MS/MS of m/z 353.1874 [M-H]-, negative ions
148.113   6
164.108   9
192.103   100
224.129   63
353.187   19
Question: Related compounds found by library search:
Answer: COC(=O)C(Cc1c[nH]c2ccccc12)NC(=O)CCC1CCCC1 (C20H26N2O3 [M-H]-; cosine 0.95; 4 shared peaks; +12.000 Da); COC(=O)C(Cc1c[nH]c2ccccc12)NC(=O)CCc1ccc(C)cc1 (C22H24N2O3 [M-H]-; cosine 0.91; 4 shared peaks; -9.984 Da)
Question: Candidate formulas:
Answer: C13H28ClFN6O2 (+0.1 ppm), C21H26N2O3 (+0.9 ppm), C14H23FN8O2 (+5.3 ppm), C13H31ClN6OS (-6.2 ppm), C18H27F5O (-10.0 ppm); 45 CHNOPSFCl formulas within 10 ppm
Question: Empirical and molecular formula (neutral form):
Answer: C21H26N2O3
Question: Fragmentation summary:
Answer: 224.129 C12H18NO3-, 192.103 C11H14NO2-, 164.108 C10H14NO-, 148.113 C10H14N-
Question: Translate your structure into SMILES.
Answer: c1cccc2[nH]cc(CC(NC(=O)CC3CC4CCC3C4)C(=O)OC)c12
Question: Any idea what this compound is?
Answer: methyl (2R)-2-(2-{bicyclo[2.2.1]heptan-2-yl}acetamido)-3-(1H-indol-3-yl)propanoate
Question: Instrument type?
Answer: Bruker timsTOF Pro 2
Question: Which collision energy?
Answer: stepped 20/40/60 eV
Question: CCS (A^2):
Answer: 184.1
